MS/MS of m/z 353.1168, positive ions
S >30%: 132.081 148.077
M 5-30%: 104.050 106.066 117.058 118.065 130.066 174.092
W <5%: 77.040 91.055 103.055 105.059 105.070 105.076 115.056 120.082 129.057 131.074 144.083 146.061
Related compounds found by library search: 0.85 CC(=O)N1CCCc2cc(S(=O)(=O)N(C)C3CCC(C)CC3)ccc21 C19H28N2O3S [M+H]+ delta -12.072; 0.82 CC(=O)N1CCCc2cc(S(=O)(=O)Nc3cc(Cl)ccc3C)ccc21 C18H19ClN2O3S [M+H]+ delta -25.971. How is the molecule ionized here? [M+H]+. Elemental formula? C16H20N2O5S. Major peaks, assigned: 174.092 C11H12NO+, 148.077 C9H10NO+, 132.081 C9H10N+. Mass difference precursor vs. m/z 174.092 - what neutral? C5H9NO4S. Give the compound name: (1r,3r)-3-(1-acetyl-1,2,3,4-tetrahydroquinoline-6-sulfonamido)cyclobutane-1-carboxylic acid. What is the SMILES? OC(=O)C1CC(NS(=O)(=O)c2ccc3c(c2)CCCN3C(C)=O)C1. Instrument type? Bruker timsTOF Pro 2. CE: 60 eV. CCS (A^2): 190.4.
